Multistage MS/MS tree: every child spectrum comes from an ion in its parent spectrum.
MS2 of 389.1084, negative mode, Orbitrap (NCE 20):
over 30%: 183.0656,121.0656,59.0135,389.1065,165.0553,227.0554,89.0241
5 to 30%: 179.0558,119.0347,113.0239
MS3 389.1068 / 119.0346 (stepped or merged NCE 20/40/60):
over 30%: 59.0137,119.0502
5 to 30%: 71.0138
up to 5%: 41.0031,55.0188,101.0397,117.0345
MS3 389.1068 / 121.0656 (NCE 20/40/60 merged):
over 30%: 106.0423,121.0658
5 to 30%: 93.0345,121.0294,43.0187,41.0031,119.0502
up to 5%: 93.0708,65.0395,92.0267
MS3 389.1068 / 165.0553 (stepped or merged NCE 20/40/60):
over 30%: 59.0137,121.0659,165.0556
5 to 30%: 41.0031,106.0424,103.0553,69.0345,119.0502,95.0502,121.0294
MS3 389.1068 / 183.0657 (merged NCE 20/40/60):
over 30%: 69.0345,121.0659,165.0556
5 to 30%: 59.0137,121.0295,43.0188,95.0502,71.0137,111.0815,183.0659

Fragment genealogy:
C16H21O11-, minus C12H14O7 gives C4H7O4-
C16H21O11-, minus C8H12O10 gives C8H9O-
C16H21O11-, minus C7H12O8 gives C9H9O3-
C16H21O11-, minus C7H10O7 gives C9H11O4-
- Ionized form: [M-H]-
- Which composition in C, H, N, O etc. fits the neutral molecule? C16H22O11
- Predicted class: Organic oxygen compounds / Organooxygen compounds
- 2D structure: C1C(=O)OC(C)C2C(OC3OC(CO)C(O)C(O)C3O)OC=C(C(=O)O)C12
- Which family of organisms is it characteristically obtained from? Oleaceae
